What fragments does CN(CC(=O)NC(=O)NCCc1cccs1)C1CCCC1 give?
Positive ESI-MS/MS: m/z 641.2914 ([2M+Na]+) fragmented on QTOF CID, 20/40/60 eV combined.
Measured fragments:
112.112 75 C7H14N+
179.116 100 C8H16N2NaO+
205.098 34
205.125 5
